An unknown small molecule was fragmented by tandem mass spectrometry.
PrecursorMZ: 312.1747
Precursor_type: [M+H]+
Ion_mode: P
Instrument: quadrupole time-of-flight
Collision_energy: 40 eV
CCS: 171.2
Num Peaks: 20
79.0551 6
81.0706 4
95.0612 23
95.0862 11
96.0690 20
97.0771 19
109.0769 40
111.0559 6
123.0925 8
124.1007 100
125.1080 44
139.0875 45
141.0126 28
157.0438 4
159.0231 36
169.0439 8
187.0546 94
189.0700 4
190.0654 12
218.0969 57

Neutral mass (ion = [M+H]+): 312.1747 - 1.0073 = 311.1674 Da.
Mass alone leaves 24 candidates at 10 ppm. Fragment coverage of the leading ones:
C15H22F5N +0.6 ppm, 36%
C13H19F2N7 +1.4 ppm, 62%
C15H25N3O2S +2.2 ppm, 78%
C8H22FN9OS +7.1 ppm, 36%
The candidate C15H25N3O2S wins on explained fragment intensity; error +2.2 ppm, RDBE 5.
Assign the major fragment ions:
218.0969 C8H16N3O2S+, loss of C7H10
141.0126 C5H5N2OS+, loss of C10H21NO
125.1080 C7H13N2+, loss of C8H13NO2S
124.1007 C7H12N2+, loss of C8H14NO2S
109.0769 C6H9N2+, loss of C9H17NO2S
97.0771 C5H9N2+, loss of C10H17NO2S
96.0690 C5H8N2+, loss of C10H18NO2S
95.0862 C7H11+, loss of C8H15N3O2S
95.0612 C5H7N2+, loss of C10H19NO2S
Substructures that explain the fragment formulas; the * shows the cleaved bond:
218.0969 *N(C)S(=O)(=O)c1c(C)nn(CC)c1C
125.1080 *c1c(C)nn(CC)c1C
124.1007 *c1c(C)nn(CC)c1C
97.0771 *c1c(C)nn(*)c1C
Candidate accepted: CCn1nc(C)c(S(=O)(=O)N(C)C(C2CC2)C2CC2)c1C, C15H25N3O2S.
